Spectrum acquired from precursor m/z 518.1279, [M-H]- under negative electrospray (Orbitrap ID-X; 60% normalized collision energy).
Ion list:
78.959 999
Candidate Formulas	C16H32Cl2N7O4PS (+0.1 ppm), C23H32Cl2NO6P (+1.4 ppm), C26H24F3NO5S (+4.7 ppm); 244 CHNOPSFCl formulas within 5 ppm
Formula	C23H32Cl2NO6P
Precursor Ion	C23H31Cl2NO6P-
Groups	phosphate, carbamate, benzene ring, steroid-type tetracycle
Name	Estramustine phosphate
Smiles	CC12CCC3c4ccc(OC(=O)N(CCCl)CCCl)cc4CCC3C1CCC2OP(=O)(O)O
